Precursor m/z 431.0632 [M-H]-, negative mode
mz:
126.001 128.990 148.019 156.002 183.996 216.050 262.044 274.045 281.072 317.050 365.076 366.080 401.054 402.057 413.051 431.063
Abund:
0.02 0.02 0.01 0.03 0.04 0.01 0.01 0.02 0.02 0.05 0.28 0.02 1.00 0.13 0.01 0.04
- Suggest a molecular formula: C21H18ClFN2O3S
- Annotated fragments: 401.054 C20H15ClFN2O2S-; 365.076 C20H14FN2O2S-; 317.050 C16H11ClFN2O2-
- Neutral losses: CH2O (formaldehyde) to 401.054
- SMILES: O=C(NC(CO)c1ccc(Cl)c(F)c1)c1ccc(CNC(=O)c2cccs2)cc1
- Which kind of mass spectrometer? Bruker timsTOF Pro 2
- Energy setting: 20/40/60 eV combined
- CCS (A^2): 214.1
